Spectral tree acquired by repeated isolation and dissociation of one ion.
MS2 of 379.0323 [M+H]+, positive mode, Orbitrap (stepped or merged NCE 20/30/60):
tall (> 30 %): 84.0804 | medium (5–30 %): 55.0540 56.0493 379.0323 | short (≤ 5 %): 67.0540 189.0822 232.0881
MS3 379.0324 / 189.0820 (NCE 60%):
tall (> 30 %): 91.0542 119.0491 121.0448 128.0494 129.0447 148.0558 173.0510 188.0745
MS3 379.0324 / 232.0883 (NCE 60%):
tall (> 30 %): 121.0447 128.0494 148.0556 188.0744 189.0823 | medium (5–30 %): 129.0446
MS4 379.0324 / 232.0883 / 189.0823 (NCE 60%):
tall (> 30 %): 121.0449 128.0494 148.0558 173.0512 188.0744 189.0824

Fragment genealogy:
C13H20BrN2O4S+, minus C4H4BrO gives C9H16N2O3S+, minus CHNO gives C8H15NO2S+
- What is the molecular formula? C13H19BrN2O4S
- Structure, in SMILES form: COc1cc(S(=O)(=O)NC2CCCNC2)c(OC)cc1Br
